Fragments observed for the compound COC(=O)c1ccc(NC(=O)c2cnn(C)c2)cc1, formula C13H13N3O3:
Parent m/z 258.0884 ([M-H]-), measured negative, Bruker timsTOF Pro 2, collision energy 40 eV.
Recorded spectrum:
mz: 81.0460 91.0429 135.0328 150.0560
rel. int.: 5 90 100 42
label: [C4H5N2-] [C6H5N-] [C7H5NO2-] [C8H8NO2-]
Collision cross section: 163.3
